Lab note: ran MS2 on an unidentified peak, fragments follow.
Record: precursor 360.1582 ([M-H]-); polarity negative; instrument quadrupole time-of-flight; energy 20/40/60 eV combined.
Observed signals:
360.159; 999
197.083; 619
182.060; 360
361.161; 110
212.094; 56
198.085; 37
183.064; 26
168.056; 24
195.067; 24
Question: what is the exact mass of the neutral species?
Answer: 361.1651
Question: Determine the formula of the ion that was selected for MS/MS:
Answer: C19H18N7O-
Question: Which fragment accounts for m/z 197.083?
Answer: C11H9N4-
Question: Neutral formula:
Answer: C19H19N7O
Question: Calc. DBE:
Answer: 14
Question: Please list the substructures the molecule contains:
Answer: amide; benzene ring; pyrazole; pyrimidine
Question: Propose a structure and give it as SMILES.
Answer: Cc1nccc(CCC(=O)Nc2n[nH]c3c2c(-c2ccccc2)nn3C)n1
Question: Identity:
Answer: N-{6-methyl-4-phenyl-1H,6H-[1,2]diazolo[3,4-c]pyrazol-3-yl}-3-(2-methylpyrimidin-4-yl)propanamide
